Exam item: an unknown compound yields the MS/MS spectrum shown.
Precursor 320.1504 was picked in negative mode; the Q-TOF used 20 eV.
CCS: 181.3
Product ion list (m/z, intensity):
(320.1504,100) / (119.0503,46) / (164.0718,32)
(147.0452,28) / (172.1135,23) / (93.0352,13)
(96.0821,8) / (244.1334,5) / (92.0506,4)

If [M-H]- is correct, the neutral compound is 320.1504 + 1.0073 = 321.1577 Da.
Mass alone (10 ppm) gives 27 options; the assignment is C17H23NO5, error +0.2 ppm, RDBE 7.
Major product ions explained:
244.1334 C15H18NO2-, loss of C2H4O3
172.1135 C12H14N-, loss of C5H8O5
164.0718 C9H10NO2-, loss of C8H12O3
147.0452 C9H7O2-, loss of C8H15NO3
119.0503 C8H7O-, loss of C9H15NO4
96.0821 C6H10N-, loss of C11H12O5
93.0352 C6H5O-, loss of C11H17NO4
Portions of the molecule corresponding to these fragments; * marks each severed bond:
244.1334 *CC1(*)CCN(C(=O)C(C)Oc2ccccc2)CC1
164.0718 *N(*)C(=O)C(C)Oc1ccccc1
147.0452 *C(=O)C(C)Oc1ccccc1
119.0503 *C(C)Oc1ccccc1
Conclusion: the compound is COCC1(C(=O)O)CCN(C(=O)C(C)Oc2ccccc2)CC1, formula C17H23NO5.
